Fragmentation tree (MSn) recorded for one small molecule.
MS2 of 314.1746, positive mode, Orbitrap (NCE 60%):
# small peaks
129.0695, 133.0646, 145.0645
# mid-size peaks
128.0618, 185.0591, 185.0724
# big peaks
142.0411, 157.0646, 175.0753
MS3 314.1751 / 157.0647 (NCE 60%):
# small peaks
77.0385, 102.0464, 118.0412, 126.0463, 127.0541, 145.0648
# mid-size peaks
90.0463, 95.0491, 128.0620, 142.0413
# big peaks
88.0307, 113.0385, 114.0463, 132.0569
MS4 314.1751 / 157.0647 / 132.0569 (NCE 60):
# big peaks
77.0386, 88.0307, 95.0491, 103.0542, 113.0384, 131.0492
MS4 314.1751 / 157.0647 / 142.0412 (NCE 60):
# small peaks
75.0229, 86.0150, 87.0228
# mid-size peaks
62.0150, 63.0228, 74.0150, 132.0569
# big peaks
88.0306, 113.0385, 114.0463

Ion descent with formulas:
C19H24NO3+, minus C8H15NO2 gives C11H9O+, minus C2H gives C9H8O+
C19H24NO3+, minus C8H15NO2 gives C11H9O+, minus CH3 gives C10H6O+
What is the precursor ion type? [M+H]+. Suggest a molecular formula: C19H23NO3. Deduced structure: O(C)c1ccc2ccc(C(=O)N3CCC(COC)CC3)cc2c1.
